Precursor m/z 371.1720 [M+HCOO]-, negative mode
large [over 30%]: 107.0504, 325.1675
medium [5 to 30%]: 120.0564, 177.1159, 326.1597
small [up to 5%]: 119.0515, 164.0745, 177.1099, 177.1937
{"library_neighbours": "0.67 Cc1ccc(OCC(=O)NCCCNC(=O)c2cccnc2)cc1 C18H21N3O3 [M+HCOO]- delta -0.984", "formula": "C18H22N4O2", "smiles": "Cc1ccccc1OCC(=O)N1CCC(Nc2cccnn2)CC1", "instrument": "Bruker timsTOF Pro 2", "collision_energy": "stepped 20/40/60 eV", "ccs": "266.8"}
